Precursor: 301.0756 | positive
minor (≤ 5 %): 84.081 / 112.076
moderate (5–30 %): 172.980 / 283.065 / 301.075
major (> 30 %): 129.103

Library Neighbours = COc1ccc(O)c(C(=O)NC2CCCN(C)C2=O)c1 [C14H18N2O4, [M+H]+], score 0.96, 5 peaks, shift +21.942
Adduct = [M+H]+
Formula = C13H14ClFN2O3
Fragments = 283.065 C13H13ClFN2O2+, 172.980 C7H3ClFO2+, 129.103 C6H13N2O+, 112.076 C6H10NO+, 84.081 C5H10N+
Diagnostic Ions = 84.081 = tetrahydropyridinium (piperidine type)
Smiles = C1(=O)C(NC(=O)c2cc(F)cc(Cl)c2O)CCCN1C
Instrument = Bruker timsTOF Pro 2
Collision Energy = 20 eV
Ccs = 162.8
